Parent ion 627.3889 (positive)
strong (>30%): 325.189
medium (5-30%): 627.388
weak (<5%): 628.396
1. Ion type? [2M+Na]+
2. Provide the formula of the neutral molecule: C18H26N2O2
3. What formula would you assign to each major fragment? 325.189 C18H26N2NaO2+
4. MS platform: Bruker timsTOF Pro 2
5. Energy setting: 20/40/60 eV combined
6. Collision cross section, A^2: 272.6
